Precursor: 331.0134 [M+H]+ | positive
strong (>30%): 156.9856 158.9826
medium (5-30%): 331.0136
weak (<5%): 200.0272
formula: C10H10ClF3N2O3S
smiles: Fc1cccc(C(=O)NCCNS(=O)(=O)C(F)F)c1Cl
instrument: Bruker timsTOF Pro 2
collision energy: 20 eV
ccs: 162.6
